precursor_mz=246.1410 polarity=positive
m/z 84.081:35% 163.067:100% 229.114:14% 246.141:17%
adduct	[M+H]+
candidate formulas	C11H17F2N3O (-1.0 ppm), C14H16FN3 (+3.7 ppm), C13H21ClFN (-3.8 ppm), C8H18F3N3O2 (-5.7 ppm)
formula	C14H16FN3
fragments	229.114 C14H14FN2+; 163.067 C9H8FN2+; 84.081 C5H10N+
neutral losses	H3N (ammonia) to 229.114
smiles	Fc1cccc(-c2c[nH]c(C3CCCCN3)n2)c1
instrument	Bruker timsTOF Pro 2
collision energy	20 eV
